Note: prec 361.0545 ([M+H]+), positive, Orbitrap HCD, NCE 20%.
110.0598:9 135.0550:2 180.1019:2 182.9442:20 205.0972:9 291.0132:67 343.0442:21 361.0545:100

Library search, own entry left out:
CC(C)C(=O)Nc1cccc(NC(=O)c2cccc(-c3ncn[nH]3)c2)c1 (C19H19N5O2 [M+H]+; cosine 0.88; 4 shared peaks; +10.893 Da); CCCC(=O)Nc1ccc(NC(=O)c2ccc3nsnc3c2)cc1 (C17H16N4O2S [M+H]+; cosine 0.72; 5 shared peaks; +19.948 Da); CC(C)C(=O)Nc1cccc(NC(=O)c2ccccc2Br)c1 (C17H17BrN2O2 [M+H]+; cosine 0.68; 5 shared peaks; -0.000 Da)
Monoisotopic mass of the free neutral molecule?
360.0473
Which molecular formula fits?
C17H17BrN2O2
Assign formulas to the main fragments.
343.0442 C17H16BrN2O+, 291.0132 C13H12BrN2O+, 205.0972 C11H13N2O2+, 182.9442 C7H4BrO+
Which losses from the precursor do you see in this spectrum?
H2O (water) to 343.0442
Can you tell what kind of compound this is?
Benzenoids > Benzene and substituted derivatives > Anilides
Which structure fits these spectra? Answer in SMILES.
c1c(NC(=O)CCC)cccc1NC(=O)c1ccccc1Br
